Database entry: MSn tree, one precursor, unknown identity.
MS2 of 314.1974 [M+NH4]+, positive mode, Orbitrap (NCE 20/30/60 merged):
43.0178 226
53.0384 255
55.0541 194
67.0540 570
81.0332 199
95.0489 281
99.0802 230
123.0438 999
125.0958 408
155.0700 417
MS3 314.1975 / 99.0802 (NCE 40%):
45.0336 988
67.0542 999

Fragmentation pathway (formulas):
C16H28NO5+, minus C10H17NO4 gives C6H11O+
Question: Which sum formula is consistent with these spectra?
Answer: C16H24O5
Question: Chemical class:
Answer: Alcohols and polyols
Question: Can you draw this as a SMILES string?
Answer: COC1C(=O)CCC2(CO2)C1(O)C1(C)OC1CC=C(C)C
Question: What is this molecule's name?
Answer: Ovalicin
